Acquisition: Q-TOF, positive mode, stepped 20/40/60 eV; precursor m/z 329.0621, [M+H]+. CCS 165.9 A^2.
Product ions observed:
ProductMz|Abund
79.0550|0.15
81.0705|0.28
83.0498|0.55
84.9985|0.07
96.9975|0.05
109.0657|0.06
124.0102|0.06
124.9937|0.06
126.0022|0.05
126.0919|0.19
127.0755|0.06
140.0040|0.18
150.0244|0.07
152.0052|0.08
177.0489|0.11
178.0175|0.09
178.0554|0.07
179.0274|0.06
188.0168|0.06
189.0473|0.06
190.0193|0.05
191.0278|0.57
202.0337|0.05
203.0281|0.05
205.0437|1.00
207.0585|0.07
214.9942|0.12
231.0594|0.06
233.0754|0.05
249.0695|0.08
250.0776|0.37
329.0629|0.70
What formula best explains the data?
C13H16N2O4S2
Structure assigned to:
3-(2-methanesulfonylthiophen-3-yl)-5-[2-(oxolan-3-yl)ethyl]-1,2,4-oxadiazole
SMILES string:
CS(=O)(=O)c1sccc1-c1noc(CCC2CCOC2)n1
